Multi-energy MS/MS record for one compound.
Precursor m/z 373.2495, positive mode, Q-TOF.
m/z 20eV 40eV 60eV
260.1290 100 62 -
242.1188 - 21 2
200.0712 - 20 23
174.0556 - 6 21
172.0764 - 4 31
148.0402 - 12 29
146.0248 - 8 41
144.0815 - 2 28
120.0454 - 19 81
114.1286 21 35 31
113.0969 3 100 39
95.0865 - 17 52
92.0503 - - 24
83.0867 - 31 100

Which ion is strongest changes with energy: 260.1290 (C15H18NO3+) at the low end, 83.0867 (C6H11+) at the high end.
Q: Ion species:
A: [M+H]+
Q: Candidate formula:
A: C22H32N2O3
Q: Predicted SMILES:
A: C1(C(=O)Nc2ccccc2C(=O)N(C)C2CCCCC2)OCCC1C(C)C
